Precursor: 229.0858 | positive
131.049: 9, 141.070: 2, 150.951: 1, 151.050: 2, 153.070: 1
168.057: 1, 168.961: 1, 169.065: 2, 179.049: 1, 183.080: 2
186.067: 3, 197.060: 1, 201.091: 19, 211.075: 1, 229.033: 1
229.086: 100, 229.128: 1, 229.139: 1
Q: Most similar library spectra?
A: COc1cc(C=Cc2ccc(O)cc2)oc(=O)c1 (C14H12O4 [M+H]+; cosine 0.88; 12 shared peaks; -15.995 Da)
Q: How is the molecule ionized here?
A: [M+H]+
Q: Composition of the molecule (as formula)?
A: C14H12O3
Q: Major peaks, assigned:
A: 201.091 C13H13O2+
Q: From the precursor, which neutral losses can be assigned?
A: CO (carbon monoxide) to 201.091
Q: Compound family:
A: Phenylpropanoids and polyketides > Kavalactones
Q: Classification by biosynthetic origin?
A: Shikimates and Phenylpropanoids > Styrylpyrones > Kavalactones and derivatives
Q: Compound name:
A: Desmethoxyyangonin
Q: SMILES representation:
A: COc1cc(C=Cc2ccccc2)oc(=O)c1
Q: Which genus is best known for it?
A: Piper
Q: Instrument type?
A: Orbitrap ID-X
Q: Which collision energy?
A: NCE 20%
